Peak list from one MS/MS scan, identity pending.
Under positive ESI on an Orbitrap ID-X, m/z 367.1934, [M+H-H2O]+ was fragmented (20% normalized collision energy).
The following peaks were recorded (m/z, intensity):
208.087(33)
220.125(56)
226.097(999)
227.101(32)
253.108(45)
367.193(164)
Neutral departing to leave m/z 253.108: C5H11BO2
Give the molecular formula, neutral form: C19H25BN4O4
What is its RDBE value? 10
Putative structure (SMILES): CC(C)CC(NC(=O)C(Cc1ccccc1)NC(=O)c1cnccn1)B(O)O
What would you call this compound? Bortezomib
